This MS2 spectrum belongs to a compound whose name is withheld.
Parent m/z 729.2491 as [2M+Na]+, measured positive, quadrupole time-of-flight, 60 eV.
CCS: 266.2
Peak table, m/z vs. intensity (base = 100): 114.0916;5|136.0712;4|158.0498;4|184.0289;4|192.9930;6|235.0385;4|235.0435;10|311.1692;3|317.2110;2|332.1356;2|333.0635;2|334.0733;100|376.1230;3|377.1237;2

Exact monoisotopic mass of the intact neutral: 353.1297. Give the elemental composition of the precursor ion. C34H46N2NaO10S2+. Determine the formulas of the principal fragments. 114.0916 C6H12NO+. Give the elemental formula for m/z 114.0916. C6H12NO+. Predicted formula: C17H23NO5S. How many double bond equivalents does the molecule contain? 7. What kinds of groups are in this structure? carboxylic acid, amide, benzene ring. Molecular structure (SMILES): C1COCCC1N(CC(=O)O)C(=O)c1ccc(S(=O)C(C)C)cc1.
